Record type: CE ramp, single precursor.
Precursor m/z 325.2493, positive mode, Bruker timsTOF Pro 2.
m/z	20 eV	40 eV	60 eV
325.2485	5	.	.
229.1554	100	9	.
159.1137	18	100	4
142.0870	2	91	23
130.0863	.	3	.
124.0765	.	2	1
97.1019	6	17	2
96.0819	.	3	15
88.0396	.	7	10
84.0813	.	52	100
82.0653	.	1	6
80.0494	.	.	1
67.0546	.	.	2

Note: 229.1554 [C11H21N2O3+] is the top peak at low CE, replaced by 84.0813 [C5H10N+] once the energy is high.
Ion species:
[M+H]+
Neutral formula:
C18H32N2O3
SMILES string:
CC(C)C(=O)NC1CCN(C(=O)COC2CCCCC2C)CC1
Compound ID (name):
2-methyl-N-(1-{2-[(2-methylcyclohexyl)oxy]acetyl}piperidin-4-yl)propanamide
